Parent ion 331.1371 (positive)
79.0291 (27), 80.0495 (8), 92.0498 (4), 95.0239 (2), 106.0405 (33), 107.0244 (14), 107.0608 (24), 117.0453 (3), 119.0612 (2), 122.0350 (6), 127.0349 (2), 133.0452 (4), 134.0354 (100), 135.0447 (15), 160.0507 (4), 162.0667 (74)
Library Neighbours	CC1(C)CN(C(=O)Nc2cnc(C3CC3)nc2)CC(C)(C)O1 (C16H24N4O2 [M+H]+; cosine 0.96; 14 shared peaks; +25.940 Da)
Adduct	[M+H]+
Neutral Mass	330.1292
Formula	C17H16F2N4O
Fragments	162.0667 C8H8N3O+, 134.0354 C6H4N3O+, 133.0452 C9H6F+, 122.0350 C5H4N3O+, 107.0608 C6H7N2+, 107.0244 C5H3N2O+, 106.0405 C5H4N3+, 79.0291 C4H3N2+
Smiles	O=C(Nc1cnc(C2CC2)nc1)N1CCc2c(F)ccc(F)c2C1
Instrument	Bruker timsTOF Pro 2
Collision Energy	60 eV
Ccs	183.2
